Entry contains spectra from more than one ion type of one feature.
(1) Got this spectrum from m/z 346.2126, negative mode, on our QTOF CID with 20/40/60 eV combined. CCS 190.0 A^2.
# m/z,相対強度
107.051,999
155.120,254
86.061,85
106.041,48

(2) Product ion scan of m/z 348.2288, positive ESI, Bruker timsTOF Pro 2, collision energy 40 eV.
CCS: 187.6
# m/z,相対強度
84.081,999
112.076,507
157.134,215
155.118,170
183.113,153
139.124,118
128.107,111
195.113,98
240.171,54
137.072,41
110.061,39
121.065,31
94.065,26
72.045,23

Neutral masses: 347.2199 from 346.2126 as [M-H]-; 347.2215 from 348.2288 as [M+H]+.
Candidate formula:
C19H29N3O3
Major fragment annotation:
from the [M+H]+ precursor, 183.113 C9H15N2O2+, 157.134 C8H17N2O+, 155.118 C8H15N2O+, 112.076 C6H10NO+, 84.081 C5H10N+
What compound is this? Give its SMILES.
CCNC(=O)C1CCCN(C(=O)NC(C)COc2cccc(C)c2)C1
Compound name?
N3-ethyl-N1-[1-(3-methylphenoxy)propan-2-yl]piperidine-1,3-dicarboxamide
